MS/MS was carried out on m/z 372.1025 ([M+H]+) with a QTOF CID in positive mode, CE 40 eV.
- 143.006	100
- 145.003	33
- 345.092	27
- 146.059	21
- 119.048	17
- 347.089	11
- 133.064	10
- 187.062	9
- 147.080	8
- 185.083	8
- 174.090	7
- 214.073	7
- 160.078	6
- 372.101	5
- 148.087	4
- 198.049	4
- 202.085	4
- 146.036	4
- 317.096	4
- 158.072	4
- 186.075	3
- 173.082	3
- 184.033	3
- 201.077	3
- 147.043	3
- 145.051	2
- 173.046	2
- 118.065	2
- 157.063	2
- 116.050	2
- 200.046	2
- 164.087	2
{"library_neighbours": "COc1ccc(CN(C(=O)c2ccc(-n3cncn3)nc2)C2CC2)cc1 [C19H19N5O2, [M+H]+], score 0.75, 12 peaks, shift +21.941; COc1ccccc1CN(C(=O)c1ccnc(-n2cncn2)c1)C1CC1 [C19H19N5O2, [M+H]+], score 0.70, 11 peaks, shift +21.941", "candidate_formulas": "C18H15ClFN5O (+0.8 ppm), C18H17N3O4S (+3.4 ppm), C18H17F4NOS (-4.0 ppm), C11H22N3O7PS (+9.7 ppm); 125 CHNOPSFCl formulas within 10 ppm", "formula": "C18H15ClFN5O", "fragments": "214.073 C10H8N5O+; 198.049 C10H10ClFN+; 187.062 C9H7N4O+; 174.090 C11H12NO+; 146.059 C9H8NO+; 143.006 C7H5ClF+", "groups": "amide; benzene ring; pyridine; aryl fluoride; aryl chloride", "smiles": "O=C(c1ccnc(-n2cncn2)c1)N(Cc1c(F)cccc1Cl)C1CC1"}
